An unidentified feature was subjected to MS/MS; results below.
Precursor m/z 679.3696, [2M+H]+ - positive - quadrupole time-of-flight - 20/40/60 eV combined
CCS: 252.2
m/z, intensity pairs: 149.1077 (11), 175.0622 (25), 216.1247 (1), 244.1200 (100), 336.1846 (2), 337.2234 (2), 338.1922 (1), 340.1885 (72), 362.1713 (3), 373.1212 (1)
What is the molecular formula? C17H21N7O. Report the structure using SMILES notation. Cc1cc(C)n2nc(C(=O)N3CCCC3c3cn(C)nc3C)nc2n1.
